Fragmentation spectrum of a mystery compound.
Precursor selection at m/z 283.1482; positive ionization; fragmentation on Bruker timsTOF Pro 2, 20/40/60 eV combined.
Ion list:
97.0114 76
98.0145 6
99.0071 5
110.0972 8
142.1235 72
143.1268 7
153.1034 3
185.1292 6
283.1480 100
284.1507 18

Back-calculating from [M+H]+, 283.1482 - 1.0073 yields a neutral mass of 282.1409 Da.
Within 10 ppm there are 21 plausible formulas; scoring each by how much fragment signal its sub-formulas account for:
C9H17F3N6O -2.4 ppm, 47%
C14H22N2O2S +2.6 ppm, 85%
C11H21ClF2N4 -4.8 ppm, 78%
C11H20F2N2O4 +6.4 ppm, 81%
C7H19FN8OS +8.0 ppm, 82%
Scoring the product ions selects C14H22N2O2S (mass error +2.6 ppm, RDBE 5).
Can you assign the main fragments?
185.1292 C9H17N2O2+, loss of C5H6S
142.1235 C8H16NO+, loss of C6H7NOS
110.0972 C7H12N+, loss of C7H11NO2S
97.0114 C5H5S+, loss of C9H18N2O2
Cleavage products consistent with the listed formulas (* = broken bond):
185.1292 *NC(=O)CN1CCCC(COC)C1
142.1235 *CN1CCCC(COC)C1
110.0972 *CC1CCCN(C*)C1
97.0114 *Cc1cccs1
Spectrum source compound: COCC1CCCN(CC(=O)NCc2cccs2)C1, C14H22N2O2S.
